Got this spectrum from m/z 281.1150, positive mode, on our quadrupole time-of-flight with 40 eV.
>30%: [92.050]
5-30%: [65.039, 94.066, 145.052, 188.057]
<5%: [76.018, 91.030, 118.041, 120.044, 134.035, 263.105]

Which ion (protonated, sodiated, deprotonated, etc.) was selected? [M+H]+. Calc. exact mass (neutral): 280.1073. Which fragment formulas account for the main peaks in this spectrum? 188.057 C8H6N5O+, 145.052 C7H5N4+, 94.066 C6H8N+, 92.050 C6H6N+, 91.030 C5H3N2+. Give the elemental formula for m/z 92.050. C6H6N+. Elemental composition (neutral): C14H12N6O. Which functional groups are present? amide; pyridine. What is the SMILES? Cc1cccc(C(=O)Nc2ccc(-n3cncn3)cn2)n1.
